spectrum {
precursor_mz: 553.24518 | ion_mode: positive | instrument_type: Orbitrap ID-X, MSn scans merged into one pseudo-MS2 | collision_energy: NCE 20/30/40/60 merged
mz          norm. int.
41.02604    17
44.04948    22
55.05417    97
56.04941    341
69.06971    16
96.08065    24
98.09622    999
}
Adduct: [M+H]+
Formula: C32H32N4O5
Groups: amide; tertiary amine; benzene ring; pyridine; pyrrolidine
Smiles: c1(C(=O)Nc2cc(NC(=O)c3ccc4c(c3)OCCO4)ccc2C)ccc2nc(OCCN3CCCC3)ccc2c1
